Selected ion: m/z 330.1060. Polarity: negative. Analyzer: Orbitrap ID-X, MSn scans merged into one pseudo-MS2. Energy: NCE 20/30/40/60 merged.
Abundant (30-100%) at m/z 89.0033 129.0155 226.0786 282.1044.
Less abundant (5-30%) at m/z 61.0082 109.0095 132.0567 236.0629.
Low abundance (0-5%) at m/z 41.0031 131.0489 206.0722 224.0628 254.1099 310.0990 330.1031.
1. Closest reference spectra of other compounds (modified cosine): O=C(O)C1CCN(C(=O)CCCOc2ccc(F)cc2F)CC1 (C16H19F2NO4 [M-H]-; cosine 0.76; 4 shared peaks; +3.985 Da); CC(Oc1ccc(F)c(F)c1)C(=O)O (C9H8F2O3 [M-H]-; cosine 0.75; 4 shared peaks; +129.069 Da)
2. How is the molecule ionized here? [M-H]-
3. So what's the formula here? C17H15F2N3O2
4. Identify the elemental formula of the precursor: C17H14F2N3O2-
5. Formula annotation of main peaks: 282.1044 C16H13FN3O-, 129.0155 C6H3F2O-, 89.0033 C6HO-
6. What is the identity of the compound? 2-(2,4-difluorophenoxy)-N-(1-ethyl-1H-benzimidazol-2-yl)acetamide
7. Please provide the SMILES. CCn1c(NC(=O)COc2ccc(F)cc2F)nc2ccccc21
